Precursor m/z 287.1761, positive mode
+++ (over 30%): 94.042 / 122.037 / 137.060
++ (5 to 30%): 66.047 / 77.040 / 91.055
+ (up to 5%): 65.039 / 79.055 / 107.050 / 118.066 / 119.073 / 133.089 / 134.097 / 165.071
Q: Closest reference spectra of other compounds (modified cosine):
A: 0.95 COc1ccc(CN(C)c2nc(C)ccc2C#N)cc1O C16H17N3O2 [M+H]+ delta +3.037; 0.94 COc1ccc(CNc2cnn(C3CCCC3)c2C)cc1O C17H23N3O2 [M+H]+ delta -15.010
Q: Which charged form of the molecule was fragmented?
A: [M+H]+
Q: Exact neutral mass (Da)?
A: 286.1681
Q: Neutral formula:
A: C17H22N2O2
Q: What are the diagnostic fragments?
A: 91.055 = benzyl/tropylium; 77.040 = phenyl
Q: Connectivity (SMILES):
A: COc1ccc(CNCc2cccc(N(C)C)c2)cc1O
Q: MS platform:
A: Bruker timsTOF Pro 2
Q: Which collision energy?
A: 60 eV
Q: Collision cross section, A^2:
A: 176.8
